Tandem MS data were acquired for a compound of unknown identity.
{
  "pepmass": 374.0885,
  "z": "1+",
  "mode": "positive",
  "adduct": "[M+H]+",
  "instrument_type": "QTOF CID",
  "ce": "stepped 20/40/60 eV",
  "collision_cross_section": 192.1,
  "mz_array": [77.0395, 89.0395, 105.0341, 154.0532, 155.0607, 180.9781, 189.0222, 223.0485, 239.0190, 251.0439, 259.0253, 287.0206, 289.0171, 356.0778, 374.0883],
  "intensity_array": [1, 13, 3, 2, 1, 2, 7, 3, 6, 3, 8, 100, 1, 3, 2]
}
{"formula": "C16H15ClF3N3O2", "smiles": "O=C(NC1(CO)CC1)c1ccc(Cn2cc(Cl)c(C(F)(F)F)n2)cc1"}
